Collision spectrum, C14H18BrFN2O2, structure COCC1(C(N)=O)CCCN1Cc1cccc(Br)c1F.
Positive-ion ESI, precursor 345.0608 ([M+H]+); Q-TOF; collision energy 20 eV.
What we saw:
[186.956/4; 300.040/100; 313.035/13; 345.061/34]
